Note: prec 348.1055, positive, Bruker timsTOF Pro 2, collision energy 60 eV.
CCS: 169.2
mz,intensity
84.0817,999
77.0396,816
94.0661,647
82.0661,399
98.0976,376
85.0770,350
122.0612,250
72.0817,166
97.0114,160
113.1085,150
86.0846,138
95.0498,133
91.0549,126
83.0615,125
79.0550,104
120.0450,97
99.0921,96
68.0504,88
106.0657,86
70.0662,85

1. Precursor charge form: [M+H]+
2. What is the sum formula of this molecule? C13H21N3O4S2
3. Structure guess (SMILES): CNS(=O)(=O)c1ccccc1S(=O)(=O)N1CCC(N(C)C)C1
